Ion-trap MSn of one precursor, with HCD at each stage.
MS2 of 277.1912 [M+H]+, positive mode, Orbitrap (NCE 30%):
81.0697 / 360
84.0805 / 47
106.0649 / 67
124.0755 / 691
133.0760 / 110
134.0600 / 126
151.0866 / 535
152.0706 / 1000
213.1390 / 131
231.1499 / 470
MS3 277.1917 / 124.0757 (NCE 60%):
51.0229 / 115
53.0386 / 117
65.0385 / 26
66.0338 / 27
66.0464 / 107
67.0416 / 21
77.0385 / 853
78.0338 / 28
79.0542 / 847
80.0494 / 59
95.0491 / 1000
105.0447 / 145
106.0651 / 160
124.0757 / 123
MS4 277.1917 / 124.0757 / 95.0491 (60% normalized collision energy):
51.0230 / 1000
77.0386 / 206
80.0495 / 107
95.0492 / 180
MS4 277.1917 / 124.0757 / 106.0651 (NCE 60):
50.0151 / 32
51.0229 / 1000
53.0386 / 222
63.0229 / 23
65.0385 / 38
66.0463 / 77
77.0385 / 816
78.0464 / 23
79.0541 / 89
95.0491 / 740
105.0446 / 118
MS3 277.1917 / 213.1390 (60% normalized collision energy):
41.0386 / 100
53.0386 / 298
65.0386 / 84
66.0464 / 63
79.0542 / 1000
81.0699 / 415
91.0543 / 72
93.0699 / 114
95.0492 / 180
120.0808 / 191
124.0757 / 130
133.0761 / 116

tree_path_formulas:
C16H25N2O2+, minus C9H15NO gives C7H10NO+, minus CH3N gives C6H7O+
C16H25N2O2+, minus C9H15NO gives C7H10NO+, minus H2O gives C7H8N+
C16H25N2O2+, minus C2H8O2 gives C14H17N2+
formula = C16H24N2O2
smiles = CCOC1CCCCC1NC(=O)c1ncc(C)cc1C
